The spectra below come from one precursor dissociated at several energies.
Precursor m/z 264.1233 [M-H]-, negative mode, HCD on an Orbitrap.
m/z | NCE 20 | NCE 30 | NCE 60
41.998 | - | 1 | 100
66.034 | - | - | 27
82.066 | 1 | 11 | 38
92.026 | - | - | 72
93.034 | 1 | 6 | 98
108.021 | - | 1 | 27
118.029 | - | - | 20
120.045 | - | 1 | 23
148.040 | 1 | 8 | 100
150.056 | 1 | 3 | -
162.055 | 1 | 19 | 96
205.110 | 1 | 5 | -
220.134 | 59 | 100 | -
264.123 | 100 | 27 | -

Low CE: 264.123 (C14H18NO4-) most intense. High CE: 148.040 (C8H6NO2-) most intense.
Major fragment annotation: 220.134 C13H18NO2-; 162.055 C9H8NO2-; 148.040 C8H6NO2-; 120.045 C7H6NO-; 118.029 C7H4NO-; 93.034 C6H5O-; 92.026 C6H4O-; 82.066 C5H8N-. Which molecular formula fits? C14H19NO4. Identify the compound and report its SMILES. COc1ccc(C(=O)NC(CC(C)C)C(=O)O)cc1.
